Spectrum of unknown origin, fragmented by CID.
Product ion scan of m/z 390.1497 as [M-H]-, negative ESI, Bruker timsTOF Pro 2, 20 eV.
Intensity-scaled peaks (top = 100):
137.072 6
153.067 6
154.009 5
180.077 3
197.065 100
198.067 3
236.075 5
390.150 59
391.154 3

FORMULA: C19H25N3O4S
GROUPS: amide, sulfone, benzene ring, piperidine
SMILES: Cc1noc(C2CCCN(C(=O)Cc3ccc(S(=O)(=O)C(C)C)cc3)C2)n1
